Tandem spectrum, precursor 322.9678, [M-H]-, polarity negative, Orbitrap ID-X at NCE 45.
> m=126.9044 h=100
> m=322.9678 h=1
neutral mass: 323.9760
formula: C12H9IN2O
fragments: 126.9044 I-
smiles: O=C(Nc1cccnc1)c1cccc(I)c1
name: 3-iodo-N-(pyridin-3-yl)benzamide
